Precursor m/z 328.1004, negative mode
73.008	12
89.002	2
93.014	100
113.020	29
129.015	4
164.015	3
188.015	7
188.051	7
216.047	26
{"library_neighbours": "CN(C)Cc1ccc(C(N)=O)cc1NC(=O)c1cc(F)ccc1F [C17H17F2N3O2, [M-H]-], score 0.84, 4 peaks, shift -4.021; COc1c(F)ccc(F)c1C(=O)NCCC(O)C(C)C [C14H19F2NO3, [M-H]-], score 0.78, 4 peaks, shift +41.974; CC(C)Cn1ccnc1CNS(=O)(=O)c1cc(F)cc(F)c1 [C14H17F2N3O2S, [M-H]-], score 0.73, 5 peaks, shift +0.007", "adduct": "[M-H]-", "candidate_formulas": "C15H17F2NO5 (+0.6 ppm), C10H21ClFN5O2S (-3.6 ppm), C21H15NO3 (+7.5 ppm); 57 CHNOPSFCl formulas within 10 ppm", "formula": "C15H17F2NO5", "precursor_ion": "C15H16F2NO5-", "smiles": "COCC1(C(=O)O)CCN(C(=O)c2c(F)ccc(F)c2OC)C1", "instrument": "Bruker timsTOF Pro 2", "collision_energy": "60 eV", "ccs": "182.9"}
